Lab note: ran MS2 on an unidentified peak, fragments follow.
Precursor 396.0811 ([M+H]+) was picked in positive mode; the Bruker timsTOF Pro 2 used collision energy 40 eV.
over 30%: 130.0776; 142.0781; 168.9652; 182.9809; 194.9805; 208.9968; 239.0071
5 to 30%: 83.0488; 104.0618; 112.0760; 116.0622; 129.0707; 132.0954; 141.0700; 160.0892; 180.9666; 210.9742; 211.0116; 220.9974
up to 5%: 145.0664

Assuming [M+H]+, subtracting the adduct gives 396.0811 - 1.0073 = 395.0738 Da for the neutral.
The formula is C18H22BrNO4 (+1.5 ppm, RDBE 8).
So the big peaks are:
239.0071 C11H12BrO+, loss of C7H11NO3
208.9968 C10H10Br+, loss of C8H13NO4
168.9652 C7H6Br+, loss of C11H17NO4
142.0781 C11H10+, loss of C7H13BrNO4
130.0776 C10H10+, loss of C8H13BrNO4
Fragmentation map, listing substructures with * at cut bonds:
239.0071 *C1(c2cccc(Br)c2)CCOCC1
The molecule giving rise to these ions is CC1(C(=O)O)CCN(C(=O)C2(c3cccc(Br)c3)CCOCC2)C1 (C18H22BrNO4).
A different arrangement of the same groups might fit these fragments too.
